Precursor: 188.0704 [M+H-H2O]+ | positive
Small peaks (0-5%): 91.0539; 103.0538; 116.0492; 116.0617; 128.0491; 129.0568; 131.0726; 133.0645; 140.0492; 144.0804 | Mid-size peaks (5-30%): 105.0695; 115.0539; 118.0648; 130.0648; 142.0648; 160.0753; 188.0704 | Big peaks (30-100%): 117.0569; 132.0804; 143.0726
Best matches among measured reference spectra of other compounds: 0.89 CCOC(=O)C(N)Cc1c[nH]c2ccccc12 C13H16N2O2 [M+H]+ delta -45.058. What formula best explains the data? C11H11NO3. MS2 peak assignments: 143.0726 C10H9N+; 132.0804 C9H10N+; 117.0569 C8H7N+. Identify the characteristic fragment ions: 130.0648 = indolylmethyl (quinolinium). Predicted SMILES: c1cccc2c1c(CO)cn2CC(=O)O. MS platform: Orbitrap ID-X. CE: 45% (normalized).
